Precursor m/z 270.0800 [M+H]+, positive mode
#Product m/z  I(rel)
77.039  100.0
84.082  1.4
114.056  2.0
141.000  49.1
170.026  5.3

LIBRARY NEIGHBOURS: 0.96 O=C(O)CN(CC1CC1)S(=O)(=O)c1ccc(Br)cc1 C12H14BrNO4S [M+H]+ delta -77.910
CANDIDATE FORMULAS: C12H15NO4S (+2.0 ppm), C9H16FNO5S (-2.2 ppm), C15H12ClN3 (+2.8 ppm), C13H8FN5O (+5.3 ppm), C8H15NO9 (-7.3 ppm); 22 CHNOPSFCl formulas within 10 ppm
FORMULA: C12H15NO4S
PRECURSOR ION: C12H16NO4S+
FRAGMENTS: 170.026 C7H8NO2S+; 141.000 C6H5O2S+; 77.039 C6H5+
RDBE: 6
SMILES: O=C(O)CN(CC1CC1)S(=O)(=O)c1ccccc1
INSTRUMENT: Bruker timsTOF Pro 2
COLLISION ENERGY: 40 eV
CCS: 154.9
